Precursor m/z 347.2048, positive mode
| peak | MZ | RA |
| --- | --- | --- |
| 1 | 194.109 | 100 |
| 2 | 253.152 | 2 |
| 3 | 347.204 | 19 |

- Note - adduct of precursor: [M+H]+
- Neutral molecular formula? C19H24F2N4
- What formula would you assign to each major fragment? 194.109 C10H13FN3+
- SMILES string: Cc1ccc(F)c(CN(C)CC2CC(F)CN2Cc2cncnc2)c1
- Instrument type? Bruker timsTOF Pro 2
- Which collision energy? 20 eV
- CCS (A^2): 175.9
